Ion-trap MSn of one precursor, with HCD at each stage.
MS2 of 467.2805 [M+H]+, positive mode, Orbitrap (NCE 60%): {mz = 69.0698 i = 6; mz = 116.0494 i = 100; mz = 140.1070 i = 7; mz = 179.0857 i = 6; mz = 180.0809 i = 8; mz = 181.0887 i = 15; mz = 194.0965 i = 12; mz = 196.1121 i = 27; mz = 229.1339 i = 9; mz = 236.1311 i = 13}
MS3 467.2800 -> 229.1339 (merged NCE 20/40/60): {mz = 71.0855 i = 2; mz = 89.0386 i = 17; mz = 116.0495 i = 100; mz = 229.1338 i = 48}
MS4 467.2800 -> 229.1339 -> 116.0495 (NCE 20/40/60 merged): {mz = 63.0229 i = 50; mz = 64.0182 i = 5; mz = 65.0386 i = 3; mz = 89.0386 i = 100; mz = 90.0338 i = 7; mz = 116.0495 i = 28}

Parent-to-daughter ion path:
C30H35N4O+ -(C16H18N2)-> C14H17N2O+ -(C6H11NO)-> C8H6N+
{"formula": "C30H34N4O", "smiles": "N#Cc1ccc(CNC(=O)CCCCCN2CCN(c3ccccc3-c3ccccc3)CC2)cc1"}
